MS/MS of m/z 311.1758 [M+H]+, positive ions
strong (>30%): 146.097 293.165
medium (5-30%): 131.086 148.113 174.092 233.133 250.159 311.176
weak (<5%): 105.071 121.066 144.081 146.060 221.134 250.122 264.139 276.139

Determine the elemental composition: C19H22N2O2. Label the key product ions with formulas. 293.165 C19H21N2O+, 148.113 C10H14N+, 146.097 C10H12N+. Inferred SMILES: c12ccccc1CN(C(=O)NCc1cccc(CO)c1)C(C)C2. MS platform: Bruker timsTOF Pro 2. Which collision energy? 20 eV. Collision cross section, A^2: 178.2.
